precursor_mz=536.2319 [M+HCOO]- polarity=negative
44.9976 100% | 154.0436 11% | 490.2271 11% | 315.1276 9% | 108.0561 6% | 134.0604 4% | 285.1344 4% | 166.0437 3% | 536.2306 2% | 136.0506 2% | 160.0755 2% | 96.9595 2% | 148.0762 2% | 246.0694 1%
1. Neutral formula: C27H33N5O2S
2. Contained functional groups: amide, methoxy, aniline nitrogen, thioether, benzene ring, piperazine, pyrimidine
3. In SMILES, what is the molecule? COc1ccccc1N1CCN(c2cc(SCC(=O)NC(C)CCc3ccccc3)ncn2)CC1
4. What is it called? 2-({6-[4-(2-METHOXYPHENYL)PIPERAZIN-1-YL]PYRIMIDIN-4-YL}SULFANYL)-N-(4-PHENYLBUTAN-2-YL)ACETAMIDE
5. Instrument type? Orbitrap ID-X
6. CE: stepped or merged NCE 15/20/60
